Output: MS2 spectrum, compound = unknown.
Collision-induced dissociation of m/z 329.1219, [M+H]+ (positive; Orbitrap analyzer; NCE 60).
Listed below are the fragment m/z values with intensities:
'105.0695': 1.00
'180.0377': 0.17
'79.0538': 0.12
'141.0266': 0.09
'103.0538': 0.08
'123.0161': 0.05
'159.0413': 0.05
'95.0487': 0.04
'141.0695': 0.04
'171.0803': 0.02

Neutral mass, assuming [M+H]+: 329.1219 - 1.0073 = 328.1146 Da.
Entry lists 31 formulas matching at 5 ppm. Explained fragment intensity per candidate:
C14H15F3N4O2 -0.3 ppm, 100%
C12H12N10O2 +0.5 ppm, 97%
C15H19F2N2O2P -1.8 ppm, 94%
C12H20N6OS2 +1.9 ppm, 94%
C11H16N6O6 +4.5 ppm, 96%
Note: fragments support C14H15F3N4O2 best. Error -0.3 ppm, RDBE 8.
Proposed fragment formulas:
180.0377 C5H5F3N3O+, loss of C9H11NO
105.0695 C8H9+, loss of C6H7F3N4O2
103.0538 C8H7+, loss of C6H9F3N4O2
79.0538 C6H7+, loss of C8H9F3N4O2
Fragment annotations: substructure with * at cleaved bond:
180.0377 *Cn1nc(C(F)(F)F)n(C)c1=O
105.0695 *CCc1ccccc1
103.0538 *CCc1ccccc1
79.0538 *c1ccccc1
Correct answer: c1ccccc1CCNC(=O)Cn1nc(C(F)(F)F)n(C)c1=O with formula C14H15F3N4O2
